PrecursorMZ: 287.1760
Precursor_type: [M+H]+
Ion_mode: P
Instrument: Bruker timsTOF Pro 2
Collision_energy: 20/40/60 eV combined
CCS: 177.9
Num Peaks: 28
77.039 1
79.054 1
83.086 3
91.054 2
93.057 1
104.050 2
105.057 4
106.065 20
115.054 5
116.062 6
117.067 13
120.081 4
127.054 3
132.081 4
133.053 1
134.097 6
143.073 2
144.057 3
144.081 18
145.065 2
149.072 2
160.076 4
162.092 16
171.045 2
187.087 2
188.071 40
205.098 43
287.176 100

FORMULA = C17H22N2O2
FRAGMENTS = 205.098 C11H13N2O2+; 188.071 C11H10NO2+; 162.092 C10H12NO+; 144.081 C10H10N+; 106.065 C7H8N+
GROUPS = amide; lactam; benzene ring
SMILES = O=C1CCCc2cc(C(=O)NC3CCCCC3)ccc2N1
